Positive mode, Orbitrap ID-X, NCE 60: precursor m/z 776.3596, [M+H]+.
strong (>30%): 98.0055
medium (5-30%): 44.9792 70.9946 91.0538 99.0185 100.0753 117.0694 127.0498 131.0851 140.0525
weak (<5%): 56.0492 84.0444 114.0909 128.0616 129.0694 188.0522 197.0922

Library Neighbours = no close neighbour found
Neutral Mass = 775.3550
Formula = C40H53N7O5S2
Fragments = 100.0753 C5H10NO+; 98.0055 C4H4NS+; 91.0538 C7H7+
Diagnostic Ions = 100.0753 = methylene-morpholinium; 91.0538 = benzyl/tropylium
Rdbe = 18
Groups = amide; tertiary amine; urea; carbamate; benzene ring; morpholine; thiazole
Name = Cobicistat
Smiles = CC(C)c1nc(CN(C)C(=O)NC(CCN2CCOCC2)C(=O)NC(CCC(Cc2ccccc2)NC(=O)OCc2cncs2)Cc2ccccc2)cs1
